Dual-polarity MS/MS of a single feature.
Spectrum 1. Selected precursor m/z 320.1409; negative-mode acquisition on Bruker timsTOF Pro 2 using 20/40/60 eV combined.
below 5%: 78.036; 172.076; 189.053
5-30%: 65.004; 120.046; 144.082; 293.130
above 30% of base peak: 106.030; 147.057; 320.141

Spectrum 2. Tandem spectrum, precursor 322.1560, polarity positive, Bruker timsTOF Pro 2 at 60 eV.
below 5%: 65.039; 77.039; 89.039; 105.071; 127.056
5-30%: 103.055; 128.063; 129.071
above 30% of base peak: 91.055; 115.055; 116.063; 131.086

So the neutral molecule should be 321.1482 from 320.1409 as [M-H]-; 321.1487 from 322.1560 as [M+H]+.
formula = C19H19N3O2
fragments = from the [M+H]+ precursor, 131.086 C10H11+; 129.071 C10H9+; 116.063 C9H8+; 115.055 C9H7+; 91.055 C7H7+
smiles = c1(C)noc2nc(C)cc(C(=O)NCc3ccc4c(c3)CCC4)c12
